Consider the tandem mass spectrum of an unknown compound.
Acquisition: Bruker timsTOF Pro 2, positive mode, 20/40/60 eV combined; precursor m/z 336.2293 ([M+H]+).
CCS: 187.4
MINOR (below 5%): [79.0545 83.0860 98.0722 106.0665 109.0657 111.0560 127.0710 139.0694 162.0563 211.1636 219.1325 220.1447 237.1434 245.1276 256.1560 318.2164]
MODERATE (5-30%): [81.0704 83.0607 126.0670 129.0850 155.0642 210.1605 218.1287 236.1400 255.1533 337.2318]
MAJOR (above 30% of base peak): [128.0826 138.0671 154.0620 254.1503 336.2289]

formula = C18H29N3O3
smiles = Cc1c(NC(=O)C(C)(O)C2CCC2)c(=O)n(C2CCCCC2)n1C
